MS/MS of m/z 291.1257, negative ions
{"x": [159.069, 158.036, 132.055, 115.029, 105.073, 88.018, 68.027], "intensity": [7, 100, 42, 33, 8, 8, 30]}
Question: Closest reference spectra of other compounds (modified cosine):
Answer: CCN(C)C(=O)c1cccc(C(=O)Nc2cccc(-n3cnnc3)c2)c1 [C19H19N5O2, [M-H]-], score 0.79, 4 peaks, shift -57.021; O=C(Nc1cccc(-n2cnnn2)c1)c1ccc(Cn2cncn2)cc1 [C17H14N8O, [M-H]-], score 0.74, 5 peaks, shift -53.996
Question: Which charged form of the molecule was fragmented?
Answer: [M-H]-
Question: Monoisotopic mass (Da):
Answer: 292.1324
Question: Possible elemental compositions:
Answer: C17H16N4O (+1.9 ppm), C13H21FO6 (+2.6 ppm), C17H24S2 (+3.5 ppm), C11H18F2N4O3 (-5.9 ppm), C16H20O5 (+6.5 ppm); 25 CHNOPSFCl formulas within 10 ppm
Question: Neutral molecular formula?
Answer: C17H16N4O
Question: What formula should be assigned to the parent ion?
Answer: C17H15N4O-
Question: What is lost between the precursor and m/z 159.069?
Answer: C9H8O
Question: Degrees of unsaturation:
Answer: 12
Question: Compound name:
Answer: 2-(2-methylphenyl)-N-[3-(4H-1,2,4-triazol-4-yl)phenyl]acetamide
Question: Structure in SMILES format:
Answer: Cc1ccccc1CC(=O)Nc1cccc(-n2cnnc2)c1
Question: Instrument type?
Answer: Bruker timsTOF Pro 2
Question: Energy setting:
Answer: 60 eV
Question: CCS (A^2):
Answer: 175.2
